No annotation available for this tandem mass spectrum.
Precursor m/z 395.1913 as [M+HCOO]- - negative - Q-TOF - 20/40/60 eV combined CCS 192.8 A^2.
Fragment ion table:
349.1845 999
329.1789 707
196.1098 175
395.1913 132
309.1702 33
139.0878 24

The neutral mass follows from [M+HCOO]- as 395.1913 - 44.9982 = 350.1931 Da.
Formula: C15H25F3N4O2, +0.4 ppm, RDBE 4 (one of 35 candidates at 10 ppm).
Explained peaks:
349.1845 C15H24F3N4O2-, loss of formic acid from the adduct (CH2O2)
329.1789 C15H23F2N4O2-, loss of CH3FO2
Which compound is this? N-{1-[(methylcarbamoyl)methyl]piperidin-4-yl}-3-(trifluoromethyl)piperidine-1-carboxamide, C15H25F3N4O2, SMILES CNC(=O)CN1CCC(NC(=O)N2CCCC(C(F)(F)F)C2)CC1.
